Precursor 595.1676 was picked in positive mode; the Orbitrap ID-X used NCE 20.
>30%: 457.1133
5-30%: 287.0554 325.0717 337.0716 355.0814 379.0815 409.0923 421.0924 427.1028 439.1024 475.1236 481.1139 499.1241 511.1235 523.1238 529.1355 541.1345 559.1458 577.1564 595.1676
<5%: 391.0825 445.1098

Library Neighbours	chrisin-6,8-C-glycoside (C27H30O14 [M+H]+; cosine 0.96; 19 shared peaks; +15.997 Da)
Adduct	[M+H]+
Formula	C27H30O15
Fragments	577.1564 C27H29O14+; 559.1458 C27H27O13+; 511.1235 C26H23O11+; 475.1236 C23H23O11+; 457.1133 C23H21O10+; 427.1028 C22H19O9+; 409.0923 C22H17O8+; 379.0815 C21H15O7+
Np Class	Shikimates and Phenylpropanoids; Flavonoids; Flavones
Groups	phenol, alcohol, benzene ring
Name	Vicenin 2
Smiles	O=c1cc(-c2ccc(O)cc2)oc2c(C3OC(CO)C(O)C(O)C3O)c(O)c(C3OC(CO)C(O)C(O)C3O)c(O)c12
Reported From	Passiflora incarnata, Citrus reticulata and others
